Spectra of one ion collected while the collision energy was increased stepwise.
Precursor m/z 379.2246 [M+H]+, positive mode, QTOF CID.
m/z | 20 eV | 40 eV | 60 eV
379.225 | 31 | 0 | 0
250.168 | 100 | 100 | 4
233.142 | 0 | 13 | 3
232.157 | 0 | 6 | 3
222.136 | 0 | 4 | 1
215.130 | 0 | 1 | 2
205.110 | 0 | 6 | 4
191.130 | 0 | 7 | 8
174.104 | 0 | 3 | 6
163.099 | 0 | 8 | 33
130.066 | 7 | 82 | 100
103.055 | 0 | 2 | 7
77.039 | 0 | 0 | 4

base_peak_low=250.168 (C12H20N5O+); base_peak_high=130.066 (C9H8N+)
Fragments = 250.168 C12H20N5O+, 233.142 C12H17N4O+, 163.099 C8H11N4+, 130.066 C9H8N+
Formula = C21H26N6O
Smiles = CNC(=O)c1nc(C)c(C)c(N2CCC(NCc3cccc4[nH]ccc34)C2)n1
Name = 4-[(3R)-3-{[(1H-indol-4-yl)methyl]amino}pyrrolidin-1-yl]-N,5,6-trimethylpyrimidine-2-carboxamide
